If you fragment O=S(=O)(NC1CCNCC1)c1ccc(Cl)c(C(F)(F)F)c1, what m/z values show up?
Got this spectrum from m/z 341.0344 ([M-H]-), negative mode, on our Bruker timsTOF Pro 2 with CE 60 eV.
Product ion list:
63.962  142, 64.970  195, 111.004  79, 116.997  82, 132.990  432, 144.019  219, 159.006  536, 159.989  215, 161.978  73, 163.055  114, 178.987  653, 189.971  97, 193.999  1000, 194.983  296, 220.014  219, 257.961  110
Collision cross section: 169.4
